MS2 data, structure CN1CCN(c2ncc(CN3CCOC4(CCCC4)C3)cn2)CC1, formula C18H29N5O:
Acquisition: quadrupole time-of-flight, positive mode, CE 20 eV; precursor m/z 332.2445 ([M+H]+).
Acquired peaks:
HIGH (30-100%): 332.245 / 193.146 | MID (5-30%): 191.130 / 136.088
